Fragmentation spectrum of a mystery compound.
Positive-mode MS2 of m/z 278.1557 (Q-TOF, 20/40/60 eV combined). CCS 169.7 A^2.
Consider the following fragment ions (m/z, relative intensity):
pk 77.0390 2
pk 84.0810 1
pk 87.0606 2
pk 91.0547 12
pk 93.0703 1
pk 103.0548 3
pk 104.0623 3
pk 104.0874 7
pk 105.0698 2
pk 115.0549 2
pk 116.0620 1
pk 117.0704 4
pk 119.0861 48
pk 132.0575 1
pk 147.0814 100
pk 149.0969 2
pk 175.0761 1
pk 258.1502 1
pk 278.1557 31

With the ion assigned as [M+H]+, the free molecule has mass 278.1557 - 1.0073 = 277.1484.
12 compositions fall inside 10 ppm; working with C16H20FNO2 (+2.2 ppm; RDBE 7).
What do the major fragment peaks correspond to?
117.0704 C9H9+, loss of C7H12FNO2
104.0874 C5H11FN+, loss of C11H10O2
91.0547 C7H7+, loss of C9H14FNO2; benzyl/tropylium
Putative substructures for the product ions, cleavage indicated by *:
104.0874 *NC1CC(C)(F)C1
We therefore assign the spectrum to Cc1cc2c(cc1C)C(C(=O)NC1CC(C)(F)C1)CO2, a compound of formula C16H20FNO2.
